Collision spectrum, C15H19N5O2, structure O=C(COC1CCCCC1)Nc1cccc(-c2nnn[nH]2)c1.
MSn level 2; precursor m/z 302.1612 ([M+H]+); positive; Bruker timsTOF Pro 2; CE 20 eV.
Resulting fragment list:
dominant [>30%]: 192.0799, 220.0839 [C9H10N5O2+]. intermediate [5-30%]: 83.0847 [C6H11+], 133.0522, 134.0725, 146.0753. minor [<5%]: 132.0687, 162.0757 [C7H8N5+], 177.0646.
